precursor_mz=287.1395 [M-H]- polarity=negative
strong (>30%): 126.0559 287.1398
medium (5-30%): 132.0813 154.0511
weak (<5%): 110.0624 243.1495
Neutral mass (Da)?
288.1474
MolecularFormula:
C16H20N2O3
Precursor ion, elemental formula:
C16H19N2O3-
Major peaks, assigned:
154.0511 C7H8NO3-; 132.0813 C9H10N-; 126.0559 C6H8NO2-
Determine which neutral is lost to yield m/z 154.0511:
C9H11N
Which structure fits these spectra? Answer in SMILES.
CC1Cc2ccccc2N1C(=O)CN1CCC(C(=O)O)C1
Chemical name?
1-[2-(2-methyl-2,3-dihydro-1H-indol-1-yl)-2-oxoethyl]pyrrolidine-3-carboxylic acid
Which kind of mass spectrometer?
Bruker timsTOF Pro 2
Which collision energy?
20 eV
CCS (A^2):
180.4
